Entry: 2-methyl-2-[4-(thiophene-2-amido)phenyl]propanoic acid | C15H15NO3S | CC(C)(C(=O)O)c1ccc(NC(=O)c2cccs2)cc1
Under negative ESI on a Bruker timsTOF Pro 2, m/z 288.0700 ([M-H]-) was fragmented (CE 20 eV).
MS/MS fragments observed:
82.996, 7
160.077, 41
244.081, 100
288.071, 5
